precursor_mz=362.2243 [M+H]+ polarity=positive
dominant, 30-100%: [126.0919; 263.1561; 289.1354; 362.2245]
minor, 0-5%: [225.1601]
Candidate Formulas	C13H28FN9S (-0.6 ppm), C20H28FN3O2 (+1.3 ppm), C19H33ClFNO2 (-3.8 ppm), C12H27N9O4 (-4.4 ppm), C18H36NO2PS (-9.4 ppm); 30 CHNOPSFCl formulas within 10 ppm
Formula	C20H28FN3O2
Rdbe	8
Smiles	CC(C)CNC(=O)N1CCCC(CC(=O)N2CCc3cc(F)ccc32)C1
Instrument	Bruker timsTOF Pro 2
Collision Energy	20 eV
Ccs	192.3
